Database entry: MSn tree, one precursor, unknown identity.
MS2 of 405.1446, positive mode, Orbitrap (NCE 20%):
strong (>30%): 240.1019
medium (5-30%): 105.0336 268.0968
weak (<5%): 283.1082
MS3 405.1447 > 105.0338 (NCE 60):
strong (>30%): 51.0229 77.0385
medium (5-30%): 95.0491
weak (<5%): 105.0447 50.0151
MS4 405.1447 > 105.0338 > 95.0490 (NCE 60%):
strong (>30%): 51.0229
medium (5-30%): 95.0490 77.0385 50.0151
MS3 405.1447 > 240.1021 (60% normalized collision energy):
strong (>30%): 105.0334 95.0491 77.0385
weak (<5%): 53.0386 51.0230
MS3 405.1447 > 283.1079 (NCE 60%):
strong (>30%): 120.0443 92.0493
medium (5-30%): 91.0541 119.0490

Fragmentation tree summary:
C23H21N2O5+ -(C16H16N2O4)-> C7H5O+
C23H21N2O5+ -(C8H7NO3)-> C15H14NO2+
C23H21N2O5+ -(C7H6O2)-> C16H15N2O3+
adduct	[M+H]+
formula	C23H20N2O5
smiles	O=C(O)c1ccc(NC(=O)C(Cc2ccc(O)cc2)NC(=O)c2ccccc2)cc1
name	bentiromide
